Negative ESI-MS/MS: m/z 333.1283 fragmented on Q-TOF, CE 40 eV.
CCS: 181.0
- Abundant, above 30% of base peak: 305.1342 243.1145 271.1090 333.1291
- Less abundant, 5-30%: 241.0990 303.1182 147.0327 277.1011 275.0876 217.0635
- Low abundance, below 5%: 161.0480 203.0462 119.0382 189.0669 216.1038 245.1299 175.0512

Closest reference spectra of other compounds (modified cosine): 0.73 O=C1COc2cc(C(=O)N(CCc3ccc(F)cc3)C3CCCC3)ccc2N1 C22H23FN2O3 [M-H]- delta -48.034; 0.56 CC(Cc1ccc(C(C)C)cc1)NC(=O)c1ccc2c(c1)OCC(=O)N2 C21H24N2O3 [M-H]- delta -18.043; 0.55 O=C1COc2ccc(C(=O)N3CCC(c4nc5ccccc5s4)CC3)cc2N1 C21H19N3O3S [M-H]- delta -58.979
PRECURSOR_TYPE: [M-H]-
Give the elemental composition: C17H22N2O3S
Major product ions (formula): 305.1342 C16H21N2O2S-; 271.1090 C15H15N2O3-; 243.1145 C14H15N2O2-
Mass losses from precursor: CO (carbon monoxide) to 305.1342
Best-matching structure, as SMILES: c12ccc(C(=O)N3CCCCC(SCC)C3)cc1OCC(=O)N2
Molecule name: 7-[3-(ethylsulfanyl)azepane-1-carbonyl]-3,4-dihydro-2H-1,4-benzoxazin-3-one
